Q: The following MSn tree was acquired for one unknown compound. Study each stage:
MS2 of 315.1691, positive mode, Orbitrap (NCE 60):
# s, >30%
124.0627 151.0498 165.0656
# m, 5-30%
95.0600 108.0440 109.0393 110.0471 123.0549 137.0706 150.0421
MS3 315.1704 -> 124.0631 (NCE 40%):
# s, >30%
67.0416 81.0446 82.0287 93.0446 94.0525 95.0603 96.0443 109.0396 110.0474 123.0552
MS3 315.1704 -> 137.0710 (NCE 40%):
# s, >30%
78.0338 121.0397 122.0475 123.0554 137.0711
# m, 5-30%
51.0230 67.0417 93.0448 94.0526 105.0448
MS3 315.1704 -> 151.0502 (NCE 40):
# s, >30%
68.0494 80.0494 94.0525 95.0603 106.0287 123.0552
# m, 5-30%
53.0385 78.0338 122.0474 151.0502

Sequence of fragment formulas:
C18H23N2O3+ -(C12H15O2)-> C6H8N2O+
C18H23N2O3+ -(C11H14O2)-> C7H9N2O+
C18H23N2O3+ -(C11H16O)-> C7H7N2O2+
1. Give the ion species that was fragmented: [M+H]+
2. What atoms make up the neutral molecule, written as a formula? C18H22N2O3
3. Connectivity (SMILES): O(CC(=O)Nc1ccc(OC)nc1)c1ccc(C(C)(C)C)cc1
